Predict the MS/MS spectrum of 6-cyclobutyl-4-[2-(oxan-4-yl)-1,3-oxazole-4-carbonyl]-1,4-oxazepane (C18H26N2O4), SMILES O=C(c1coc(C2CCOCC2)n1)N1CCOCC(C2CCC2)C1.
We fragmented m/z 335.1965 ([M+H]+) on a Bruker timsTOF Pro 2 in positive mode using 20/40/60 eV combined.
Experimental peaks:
67.0543 (4) (C5H7+), 94.0653 (8) (C6H8N+), 95.0856 (5) (C7H11+), 96.0820 (4) (C6H10N+), 106.0653 (5) (C7H8N+), 122.0605 (5) (C7H8NO+), 124.0759 (4) (C7H10NO+), 134.0601 (4) (C8H8NO+), 150.0555 (9) (C8H8NO2+), 152.0709 (8) (C8H10NO2+), 179.0816 (4) (C9H11N2O2+), 180.0663 (32) (C9H10NO3+), 223.1081 (20) (C11H15N2O3+), 224.0984 (9), 241.1182 (4) (C11H17N2O4+), 335.1974 (100) (C18H27N2O4+)
CCS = 184.8
